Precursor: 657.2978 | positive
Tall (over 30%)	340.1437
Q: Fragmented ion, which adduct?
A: [2M+Na]+
Q: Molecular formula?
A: C17H20FN3O2
Q: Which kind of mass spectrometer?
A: Bruker timsTOF Pro 2
Q: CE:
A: 20 eV
Q: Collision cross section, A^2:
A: 237.3
